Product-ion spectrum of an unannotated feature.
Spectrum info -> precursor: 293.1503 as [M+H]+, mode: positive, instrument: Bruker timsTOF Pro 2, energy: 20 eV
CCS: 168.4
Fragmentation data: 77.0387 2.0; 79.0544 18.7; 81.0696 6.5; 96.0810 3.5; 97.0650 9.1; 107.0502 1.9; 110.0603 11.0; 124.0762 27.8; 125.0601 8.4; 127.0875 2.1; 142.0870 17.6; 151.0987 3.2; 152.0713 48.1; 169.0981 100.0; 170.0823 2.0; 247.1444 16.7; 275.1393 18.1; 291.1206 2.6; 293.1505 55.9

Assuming [M+H]+, what neutral mass results? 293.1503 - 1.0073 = 292.1430 Da.
Of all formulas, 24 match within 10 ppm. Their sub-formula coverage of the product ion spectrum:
C8H20N8O2S +0.1 ppm, 99%
C15H20N2O4 +2.5 ppm, 99%
C9H21N6O3P +6.0 ppm, 99%
Parsimony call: C15H20N2O4 (+2.5 ppm, RDBE 7) beats C8H20N8O2S, which covers the fragments equally but needs more heteroatom kinds.
Diagnostic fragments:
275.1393 C15H19N2O3+, loss of water (H2O)
247.1444 C14H19N2O2+, loss of formic acid (or H2O + CO) (CH2O2)
169.0981 C8H13N2O2+, loss of C7H8O2
152.0713 C8H10NO2+, loss of C7H11NO2
142.0870 C7H12NO2+, loss of C8H9NO2
124.0762 C7H10NO+, loss of C8H11NO3
79.0544 C6H7+, loss of C9H14N2O4
The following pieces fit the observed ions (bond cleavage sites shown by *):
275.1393 *C(=O)C1CC(NC(=O)CCc2c(C)noc2C)C2CC12
247.1444 *C1CC(NC(=O)CCc2c(C)noc2C)C2CC12
169.0981 *NC(=O)CCc1c(C)noc1C
152.0713 *C(=O)CCc1c(C)noc1C
Final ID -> Cc1noc(C)c1CCC(=O)NC1CC(C(=O)O)C2CC12 | C15H20N2O4
